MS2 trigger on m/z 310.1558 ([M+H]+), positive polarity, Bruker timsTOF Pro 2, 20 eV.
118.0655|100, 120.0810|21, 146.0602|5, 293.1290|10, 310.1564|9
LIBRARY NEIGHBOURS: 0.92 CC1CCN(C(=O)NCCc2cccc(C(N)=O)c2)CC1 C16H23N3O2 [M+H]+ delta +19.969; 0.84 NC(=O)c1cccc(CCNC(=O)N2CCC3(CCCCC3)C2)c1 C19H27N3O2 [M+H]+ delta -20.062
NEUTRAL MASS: 309.1477
FORMULA: C18H19N3O2
SMILES: NC(=O)c1cccc(CCNC(=O)N2Cc3ccccc3C2)c1
